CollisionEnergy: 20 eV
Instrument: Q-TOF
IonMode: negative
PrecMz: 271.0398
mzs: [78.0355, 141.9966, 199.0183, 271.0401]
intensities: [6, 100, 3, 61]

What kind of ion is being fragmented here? [M-H]-
Formulas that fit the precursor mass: C10H12N2O5S (+1.4 ppm), C8H17O6PS (-4.7 ppm), C11H13O6P (+7.7 ppm); 44 CHNOPSFCl formulas within 10 ppm
Formula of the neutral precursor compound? C10H12N2O5S
Formula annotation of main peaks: 199.0183 C7H7N2O3S-, 141.9966 C5H4NO2S-, 78.0355 C5H4N-
Deduced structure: O=C(O)C1CC(O)CN1S(=O)(=O)c1cccnc1
What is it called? (2R,4R)-4-hydroxy-1-(pyridine-3-sulfonyl)pyrrolidine-2-carboxylic acid
